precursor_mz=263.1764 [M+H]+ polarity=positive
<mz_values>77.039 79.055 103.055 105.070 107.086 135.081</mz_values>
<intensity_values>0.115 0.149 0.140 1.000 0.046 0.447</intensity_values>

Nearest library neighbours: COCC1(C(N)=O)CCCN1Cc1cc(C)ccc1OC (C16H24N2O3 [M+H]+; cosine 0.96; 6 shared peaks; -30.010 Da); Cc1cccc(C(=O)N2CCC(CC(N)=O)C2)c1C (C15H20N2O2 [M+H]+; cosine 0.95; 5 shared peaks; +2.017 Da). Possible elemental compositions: C8H22N8S (+1.2 ppm), C13H27O3P (-2.5 ppm), C15H22N2O2 (+3.8 ppm), C12H26N2O2S (-9.1 ppm); 8 CHNOPSFCl formulas within 10 ppm. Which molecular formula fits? C15H22N2O2. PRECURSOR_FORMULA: C15H23N2O2+. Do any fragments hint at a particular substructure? 77.039 = phenyl. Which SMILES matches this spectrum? COc1cccc(CNC2(C(N)=O)CCCC2)c1C. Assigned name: 1-{[(3-methoxy-2-methylphenyl)methyl]amino}cyclopentane-1-carboxamide. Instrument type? Bruker timsTOF Pro 2. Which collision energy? 40 eV.
